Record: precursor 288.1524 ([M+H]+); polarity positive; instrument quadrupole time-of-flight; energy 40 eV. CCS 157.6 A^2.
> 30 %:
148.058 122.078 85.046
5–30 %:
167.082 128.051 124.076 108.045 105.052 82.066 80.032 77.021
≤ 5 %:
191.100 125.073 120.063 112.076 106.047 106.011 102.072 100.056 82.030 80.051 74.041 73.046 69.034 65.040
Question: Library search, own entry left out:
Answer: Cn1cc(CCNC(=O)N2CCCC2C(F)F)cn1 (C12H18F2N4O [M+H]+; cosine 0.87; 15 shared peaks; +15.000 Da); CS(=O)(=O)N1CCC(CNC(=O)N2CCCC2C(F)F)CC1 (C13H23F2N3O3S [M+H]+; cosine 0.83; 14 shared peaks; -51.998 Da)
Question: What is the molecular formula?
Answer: C13H19F2N3O2
Question: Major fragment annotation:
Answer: 148.058 C6H8F2NO+, 122.078 C5H10F2N+, 85.046 C5H6F+
Question: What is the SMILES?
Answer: Cc1noc(C)c1CCNC(=O)N1CCCC1C(F)F
